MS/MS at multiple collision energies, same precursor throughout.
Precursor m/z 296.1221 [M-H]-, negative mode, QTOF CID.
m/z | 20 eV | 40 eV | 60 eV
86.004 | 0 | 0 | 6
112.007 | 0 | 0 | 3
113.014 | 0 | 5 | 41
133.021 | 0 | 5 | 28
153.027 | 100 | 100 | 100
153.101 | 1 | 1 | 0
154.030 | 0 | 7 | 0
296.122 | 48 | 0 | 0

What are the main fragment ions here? 153.027 C7H3F2N2-; 133.021 C7H2FN2-; 113.014 C7HN2-
What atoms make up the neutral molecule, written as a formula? C14H17F2N3O2
Propose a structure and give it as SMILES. Fc1cc2ncn(C(C(=O)NOCC)C(C)C)c2cc1F
